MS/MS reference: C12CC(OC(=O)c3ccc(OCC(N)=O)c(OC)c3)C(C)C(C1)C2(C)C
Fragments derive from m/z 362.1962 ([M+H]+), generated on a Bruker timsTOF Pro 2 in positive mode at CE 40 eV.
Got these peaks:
5–30 %: 79.0544, 93.0336, 93.0701, 125.0600, 149.0236, 151.0396, 153.0550, 165.0187
> 30 %: 81.0698, 95.0858, 166.0266, 181.0500
